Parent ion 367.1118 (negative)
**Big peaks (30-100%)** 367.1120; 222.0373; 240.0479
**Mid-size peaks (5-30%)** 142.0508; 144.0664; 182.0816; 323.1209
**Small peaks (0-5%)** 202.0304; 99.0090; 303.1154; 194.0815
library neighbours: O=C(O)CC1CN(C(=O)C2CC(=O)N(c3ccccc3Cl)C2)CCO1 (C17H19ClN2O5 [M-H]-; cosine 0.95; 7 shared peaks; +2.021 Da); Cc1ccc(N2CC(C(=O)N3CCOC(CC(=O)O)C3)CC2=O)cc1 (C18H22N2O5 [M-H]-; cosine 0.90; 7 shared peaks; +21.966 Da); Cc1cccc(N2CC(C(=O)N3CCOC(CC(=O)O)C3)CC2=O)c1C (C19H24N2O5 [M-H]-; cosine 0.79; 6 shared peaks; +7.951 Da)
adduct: [M-H]-
formula: C17H18F2N2O5
precursor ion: C17H17F2N2O5-
neutral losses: CO2 (carbon dioxide) to 323.1209
smiles: O=C(O)CC1CN(C(=O)C2CC(=O)N(c3ccc(F)cc3F)C2)CCO1
instrument: Bruker timsTOF Pro 2
collision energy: 20 eV
ccs: 182.0
